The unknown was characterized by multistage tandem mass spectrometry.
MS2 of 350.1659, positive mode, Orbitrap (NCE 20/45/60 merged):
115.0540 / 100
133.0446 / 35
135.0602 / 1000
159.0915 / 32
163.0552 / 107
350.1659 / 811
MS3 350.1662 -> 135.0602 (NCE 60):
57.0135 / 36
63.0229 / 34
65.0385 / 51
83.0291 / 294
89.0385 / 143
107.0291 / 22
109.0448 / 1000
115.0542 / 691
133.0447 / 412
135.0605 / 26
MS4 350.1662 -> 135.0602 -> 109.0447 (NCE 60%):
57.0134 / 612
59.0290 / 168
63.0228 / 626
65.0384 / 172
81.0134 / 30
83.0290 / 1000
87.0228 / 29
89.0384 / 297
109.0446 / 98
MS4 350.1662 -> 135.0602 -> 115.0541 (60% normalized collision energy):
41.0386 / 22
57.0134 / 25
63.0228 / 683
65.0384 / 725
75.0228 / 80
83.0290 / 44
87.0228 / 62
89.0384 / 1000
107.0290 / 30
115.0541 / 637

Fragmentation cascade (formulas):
C21H21FN3O+ -(C12H13N3O)-> C9H8F+ -(C2H2)-> C7H6F+
C21H21FN3O+ -(C12H13N3O)-> C9H8F+ -(FH)-> C9H7+
1. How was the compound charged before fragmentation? [M+H]+
2. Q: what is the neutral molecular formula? C21H20FN3O
3. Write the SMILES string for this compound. Cc1nc2ccccc2n1C1CN(C(=O)C2(c3ccc(F)cc3)CC2)C1
